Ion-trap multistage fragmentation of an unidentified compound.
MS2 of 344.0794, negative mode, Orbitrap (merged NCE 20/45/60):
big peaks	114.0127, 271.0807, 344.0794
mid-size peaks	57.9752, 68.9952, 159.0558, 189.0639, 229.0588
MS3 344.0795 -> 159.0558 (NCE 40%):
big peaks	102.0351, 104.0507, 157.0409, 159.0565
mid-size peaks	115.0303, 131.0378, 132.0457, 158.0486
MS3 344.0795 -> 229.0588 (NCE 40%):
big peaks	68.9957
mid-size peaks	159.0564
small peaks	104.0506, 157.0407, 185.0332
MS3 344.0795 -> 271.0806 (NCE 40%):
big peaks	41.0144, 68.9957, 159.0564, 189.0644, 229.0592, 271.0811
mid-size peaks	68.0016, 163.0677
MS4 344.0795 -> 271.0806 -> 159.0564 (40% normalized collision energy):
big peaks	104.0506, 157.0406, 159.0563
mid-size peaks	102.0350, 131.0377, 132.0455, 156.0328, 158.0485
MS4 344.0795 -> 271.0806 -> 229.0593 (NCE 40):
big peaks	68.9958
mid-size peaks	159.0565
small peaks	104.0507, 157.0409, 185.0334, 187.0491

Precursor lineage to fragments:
C13H13F3N5OS- -(C4H6F3N3S)-> C9H7N2O-
What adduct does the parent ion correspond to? [M-H]-
Suggest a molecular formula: C13H14F3N5OS
Propose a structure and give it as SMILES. Cc1nnc(NC(=O)Cn2nc(C(F)(F)F)c3c2CCCC3)s1
